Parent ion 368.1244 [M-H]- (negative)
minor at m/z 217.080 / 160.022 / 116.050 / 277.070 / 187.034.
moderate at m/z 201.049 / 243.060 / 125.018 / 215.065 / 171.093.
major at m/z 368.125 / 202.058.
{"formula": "C20H20FN3OS", "fragments": "243.060 C13H11N2OS-; 202.058 C11H10N2S-; 201.049 C11H9N2S-", "groups": "amide; thioether; benzene ring; imidazole; aryl fluoride", "smiles": "Cc1[nH]c(SCC(=O)NCc2ccccc2F)nc1Cc1ccccc1", "name": "2-[(4-benzyl-5-methyl-1H-imidazol-2-yl)sulfanyl]-N-[(2-fluorophenyl)methyl]acetamide", "instrument": "Bruker timsTOF Pro 2", "collision_energy": "20/40/60 eV combined", "ccs": "186.3"}
